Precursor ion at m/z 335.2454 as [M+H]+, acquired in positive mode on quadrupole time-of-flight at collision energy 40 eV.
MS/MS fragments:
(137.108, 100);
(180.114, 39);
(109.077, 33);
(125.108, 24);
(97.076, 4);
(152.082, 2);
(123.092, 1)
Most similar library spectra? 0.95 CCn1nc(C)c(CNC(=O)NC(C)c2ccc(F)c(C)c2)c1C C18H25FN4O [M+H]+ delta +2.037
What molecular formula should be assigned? C18H30N4O2
Elemental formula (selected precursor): C18H31N4O2+
Fragment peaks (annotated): 180.114 C9H14N3O+; 137.108 C8H13N2+; 109.077 C6H9N2+
Compound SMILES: CCOC1CC(NC(=O)NCc2c(C)nn(CC)c2C)C12CCC2
